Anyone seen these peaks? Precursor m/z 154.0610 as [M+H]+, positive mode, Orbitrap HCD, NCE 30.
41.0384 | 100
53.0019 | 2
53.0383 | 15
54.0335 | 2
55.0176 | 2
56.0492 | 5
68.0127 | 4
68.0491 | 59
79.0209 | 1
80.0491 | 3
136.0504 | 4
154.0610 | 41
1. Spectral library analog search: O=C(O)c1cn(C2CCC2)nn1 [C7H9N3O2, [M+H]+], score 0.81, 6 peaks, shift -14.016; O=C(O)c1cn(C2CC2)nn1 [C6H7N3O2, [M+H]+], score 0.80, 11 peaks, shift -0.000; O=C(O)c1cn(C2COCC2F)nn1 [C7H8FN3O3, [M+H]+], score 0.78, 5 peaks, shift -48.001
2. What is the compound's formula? C6H7N3O2
3. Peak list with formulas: 136.0504 C6H6N3O+, 41.0384 C3H5+
4. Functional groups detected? carboxylic acid
5. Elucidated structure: C=CCn1cc(C(=O)O)nn1
